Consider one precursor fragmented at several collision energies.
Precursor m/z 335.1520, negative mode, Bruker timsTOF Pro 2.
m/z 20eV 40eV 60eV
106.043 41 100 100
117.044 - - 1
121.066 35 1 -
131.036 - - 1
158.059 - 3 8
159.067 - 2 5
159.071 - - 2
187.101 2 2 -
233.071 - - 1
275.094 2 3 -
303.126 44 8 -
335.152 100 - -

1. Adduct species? [M-H]-
2. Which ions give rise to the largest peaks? 303.126 C18H15N4O-; 121.066 C8H9O-
3. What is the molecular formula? C19H20N4O2
4. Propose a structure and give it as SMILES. CCn1cnnc1-c1cccc(NC(=O)Cc2ccccc2OC)c1
